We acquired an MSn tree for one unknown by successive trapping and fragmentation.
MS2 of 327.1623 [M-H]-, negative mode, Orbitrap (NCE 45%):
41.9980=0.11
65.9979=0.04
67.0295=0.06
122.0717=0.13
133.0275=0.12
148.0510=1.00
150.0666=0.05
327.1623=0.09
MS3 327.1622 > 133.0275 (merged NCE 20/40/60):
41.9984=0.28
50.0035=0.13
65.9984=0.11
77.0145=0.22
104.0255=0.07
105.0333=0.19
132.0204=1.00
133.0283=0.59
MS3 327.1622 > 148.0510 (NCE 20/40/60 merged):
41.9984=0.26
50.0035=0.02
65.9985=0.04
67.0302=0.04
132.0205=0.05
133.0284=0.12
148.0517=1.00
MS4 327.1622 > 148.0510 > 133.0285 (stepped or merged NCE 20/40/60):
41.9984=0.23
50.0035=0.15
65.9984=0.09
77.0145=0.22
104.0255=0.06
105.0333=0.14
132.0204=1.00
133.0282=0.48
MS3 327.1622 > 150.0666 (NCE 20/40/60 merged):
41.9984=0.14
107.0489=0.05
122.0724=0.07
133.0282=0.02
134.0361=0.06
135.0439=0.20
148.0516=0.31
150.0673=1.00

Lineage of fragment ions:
C18H20FN4O- -(C12H17FN)-> C6H3N3O-
C18H20FN4O- -(C11H14FN)-> C7H6N3O- -(CH3)-> C6H3N3O-
C18H20FN4O- -(C11H12FN)-> C7H8N3O-
Formula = C18H21FN4O
Smiles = CCc1ncc(NC(=O)N2CCC(Cc3ccc(F)cc3)C2)cn1
Name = N-(2-ethylpyrimidin-5-yl)-3-[(4-fluorophenyl)methyl]pyrrolidine-1-carboxamide
